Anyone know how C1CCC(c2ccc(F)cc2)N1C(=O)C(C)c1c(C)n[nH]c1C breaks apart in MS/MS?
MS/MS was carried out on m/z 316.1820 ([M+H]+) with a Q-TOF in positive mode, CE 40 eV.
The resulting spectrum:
Strong [> 30 %]: 123.093
Medium [5–30 %]: 109.046 [C7H6F+] 149.077 [C10H10F+]
Weak [≤ 5 %]: 82.065 [C5H8N+] 83.073 [C5H9N+] 151.087 [C8H11N2O+] 316.181 [C18H23FN3O+]
CCS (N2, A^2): 178.6
